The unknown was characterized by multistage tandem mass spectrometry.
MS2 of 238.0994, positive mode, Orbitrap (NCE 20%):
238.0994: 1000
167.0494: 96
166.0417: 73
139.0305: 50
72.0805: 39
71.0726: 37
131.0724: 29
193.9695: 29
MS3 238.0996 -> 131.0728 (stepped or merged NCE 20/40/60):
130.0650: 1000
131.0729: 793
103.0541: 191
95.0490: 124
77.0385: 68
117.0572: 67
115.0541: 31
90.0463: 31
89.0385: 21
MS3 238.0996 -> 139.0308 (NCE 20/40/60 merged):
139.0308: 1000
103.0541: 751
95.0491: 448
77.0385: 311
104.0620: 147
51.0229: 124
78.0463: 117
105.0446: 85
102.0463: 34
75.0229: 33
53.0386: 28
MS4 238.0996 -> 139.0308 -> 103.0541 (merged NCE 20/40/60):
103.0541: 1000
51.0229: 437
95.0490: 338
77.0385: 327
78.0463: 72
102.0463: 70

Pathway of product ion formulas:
C13H17ClNO+ -(C4H8ClO)-> C9H9N+
C13H17ClNO+ -(C5H9NO)-> C8H8Cl+ -(ClH)-> C8H7+
Which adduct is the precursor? [M+H-H2O]+. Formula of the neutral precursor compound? C13H18ClNO2. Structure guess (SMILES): CC(NC(C)(C)CO)C(=O)c1cccc(Cl)c1. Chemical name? hydroxybupropion.
